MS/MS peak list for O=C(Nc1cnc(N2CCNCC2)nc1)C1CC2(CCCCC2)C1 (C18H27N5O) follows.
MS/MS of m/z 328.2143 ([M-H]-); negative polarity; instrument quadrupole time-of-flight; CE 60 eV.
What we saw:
107.0487,11 108.0441,36 121.0512,5 133.0516,7 134.0598,53 135.0294,10 149.0474,6 161.0461,13 162.0547,58 175.0616,83 176.0694,8 177.0766,11 178.1095,100 187.0621,41 202.1084,9 204.0901,10 217.0967,9 230.1018,9 232.1195,96 271.1555,7
